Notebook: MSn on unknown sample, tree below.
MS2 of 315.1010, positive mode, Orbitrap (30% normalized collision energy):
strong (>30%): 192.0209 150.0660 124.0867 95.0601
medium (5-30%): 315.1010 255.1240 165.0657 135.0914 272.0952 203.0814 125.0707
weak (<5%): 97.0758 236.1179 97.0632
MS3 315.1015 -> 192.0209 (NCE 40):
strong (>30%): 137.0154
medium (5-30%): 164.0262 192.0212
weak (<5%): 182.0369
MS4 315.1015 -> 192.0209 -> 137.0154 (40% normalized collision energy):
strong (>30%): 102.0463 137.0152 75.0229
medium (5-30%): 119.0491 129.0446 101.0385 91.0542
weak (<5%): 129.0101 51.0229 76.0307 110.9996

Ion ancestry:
C16H16ClN4O+ -(C6H9N3)-> C10H7ClNO+ -(C2HNO)-> C8H6Cl+
ADDUCT	[M+H]+
FORMULA	C16H15ClN4O
SMILES	Cc1cc(Cl)cc2cc(C(=O)N3Cc4cnn(C)c4C3)[nH]c12
